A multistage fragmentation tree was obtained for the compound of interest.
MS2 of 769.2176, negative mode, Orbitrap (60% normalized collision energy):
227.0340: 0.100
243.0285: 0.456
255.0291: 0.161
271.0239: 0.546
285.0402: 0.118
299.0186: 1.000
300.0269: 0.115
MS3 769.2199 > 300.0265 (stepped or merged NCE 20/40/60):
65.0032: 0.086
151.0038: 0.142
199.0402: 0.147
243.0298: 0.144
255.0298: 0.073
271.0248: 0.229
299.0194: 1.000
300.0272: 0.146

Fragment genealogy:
C34H41O20- -(C19H33O13)-> C15H8O7-
adduct	[M-H]-
formula	C34H42O20
np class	Shikimates and Phenylpropanoids / Flavonoids / Flavonols
name	Typhaneoside
smiles	COc1cc(-c2oc3cc(O)cc(O)c3c(=O)c2OC2OC(COC3OC(C)C(O)C(O)C3O)C(O)C(O)C2OC2OC(C)C(O)C(O)C2O)ccc1O
reported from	Calendula officinalis
